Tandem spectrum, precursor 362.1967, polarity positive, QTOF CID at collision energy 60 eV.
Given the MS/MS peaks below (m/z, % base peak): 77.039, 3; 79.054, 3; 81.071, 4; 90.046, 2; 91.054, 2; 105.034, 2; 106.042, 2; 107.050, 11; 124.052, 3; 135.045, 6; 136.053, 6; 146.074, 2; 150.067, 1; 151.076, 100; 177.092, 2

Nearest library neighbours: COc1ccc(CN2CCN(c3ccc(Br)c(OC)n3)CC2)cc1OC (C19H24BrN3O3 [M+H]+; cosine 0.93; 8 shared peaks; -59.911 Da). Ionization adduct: [M+H]+. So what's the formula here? C20H27NO5. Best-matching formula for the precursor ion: C20H28NO5+. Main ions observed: 151.076 C9H11O2+, 136.053 C8H8O2+, 135.045 C8H7O2+, 107.050 C7H7O+, 81.071 C6H9+, 77.039 C6H5+. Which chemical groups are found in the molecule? carboxylic acid, amide, methoxy, benzene ring, pyrrolidine. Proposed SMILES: COc1ccc(C2(C(=O)N3CCC(C(=O)O)C3)CCCCC2)cc1OC.
